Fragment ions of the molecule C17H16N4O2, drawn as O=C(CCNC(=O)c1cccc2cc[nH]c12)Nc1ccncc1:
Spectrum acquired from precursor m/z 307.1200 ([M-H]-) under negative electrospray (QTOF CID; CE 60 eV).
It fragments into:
93.046=100 C5H5N2-;
141.047=72 C9H5N2-;
116.051=36 C8H6N-;
114.035=31 C8H4N-;
147.056=5 C8H7N2O-;
159.057=3 C9H7N2O-
CCS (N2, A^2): 170.5
